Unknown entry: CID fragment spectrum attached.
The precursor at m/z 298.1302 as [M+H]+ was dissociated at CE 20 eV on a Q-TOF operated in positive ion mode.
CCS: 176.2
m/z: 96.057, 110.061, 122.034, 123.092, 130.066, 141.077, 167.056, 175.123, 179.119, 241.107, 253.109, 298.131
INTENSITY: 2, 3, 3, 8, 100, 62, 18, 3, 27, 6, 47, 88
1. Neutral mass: 297.1226
2. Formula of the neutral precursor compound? C15H15N5O2
3. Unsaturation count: 11
4. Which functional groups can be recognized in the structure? amide, benzene ring, indole, pyrazole
5. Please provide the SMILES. NC(=O)Cn1cc(NC(=O)Cc2c[nH]c3ccccc23)cn1
6. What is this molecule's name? N-[1-(carbamoylmethyl)-1H-pyrazol-4-yl]-2-(1H-indol-3-yl)acetamide
